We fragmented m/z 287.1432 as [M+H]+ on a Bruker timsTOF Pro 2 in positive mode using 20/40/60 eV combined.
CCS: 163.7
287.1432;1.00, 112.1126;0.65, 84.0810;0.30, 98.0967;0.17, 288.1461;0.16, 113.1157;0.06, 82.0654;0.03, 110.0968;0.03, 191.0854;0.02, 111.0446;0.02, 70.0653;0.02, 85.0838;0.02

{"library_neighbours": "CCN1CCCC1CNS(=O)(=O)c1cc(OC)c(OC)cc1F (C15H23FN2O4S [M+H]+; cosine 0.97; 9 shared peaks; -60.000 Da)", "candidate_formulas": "C13H22N2O3S (+2.8 ppm), C18H19FO2 (-3.4 ppm), C12H24ClFO4 (+4.2 ppm), C16H18F4 (+5.1 ppm), C13H22F4S (-6.7 ppm); 27 CHNOPSFCl formulas within 10 ppm", "formula": "C13H22N2O3S", "precursor_ion": "C13H23N2O3S+", "fragments": "112.1126 C7H14N+; 98.0967 C6H12N+; 84.0810 C5H10N+", "smiles": "C1CC(CNS(=O)(=O)c2cc(C)oc2C)N(CC)C1"}
